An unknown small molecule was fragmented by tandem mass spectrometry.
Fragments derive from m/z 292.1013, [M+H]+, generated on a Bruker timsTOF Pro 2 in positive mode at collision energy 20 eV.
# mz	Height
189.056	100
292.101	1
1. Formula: C15H17NO3S
2. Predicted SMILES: c1(C(=O)N2CCSCC2)c(C)oc2ccc(OC)cc12
